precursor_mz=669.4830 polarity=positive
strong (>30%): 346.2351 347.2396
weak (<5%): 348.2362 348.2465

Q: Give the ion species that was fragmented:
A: [2M+Na]+
Q: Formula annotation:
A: C19H33NO3
Q: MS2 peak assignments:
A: 346.2351 C19H33NNaO3+
Q: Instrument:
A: Bruker timsTOF Pro 2
Q: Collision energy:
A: 20 eV
Q: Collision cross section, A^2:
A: 261.1
